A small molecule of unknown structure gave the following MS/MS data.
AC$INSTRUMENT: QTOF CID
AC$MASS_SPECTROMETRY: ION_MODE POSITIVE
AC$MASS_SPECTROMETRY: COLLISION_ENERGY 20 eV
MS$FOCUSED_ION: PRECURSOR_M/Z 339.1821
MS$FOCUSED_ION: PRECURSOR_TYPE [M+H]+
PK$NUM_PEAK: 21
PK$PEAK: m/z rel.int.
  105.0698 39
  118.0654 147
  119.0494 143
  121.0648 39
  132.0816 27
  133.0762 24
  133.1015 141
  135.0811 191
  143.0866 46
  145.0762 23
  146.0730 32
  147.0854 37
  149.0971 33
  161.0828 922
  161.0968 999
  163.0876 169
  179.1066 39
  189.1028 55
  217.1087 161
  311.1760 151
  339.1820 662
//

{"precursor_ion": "C19H23N4O2+", "formula": "C19H22N4O2", "rdbe": "11", "smiles": "Cc1ccc(-c2nnn(CC(O)COc3ccc(C)cc3C)n2)cc1"}
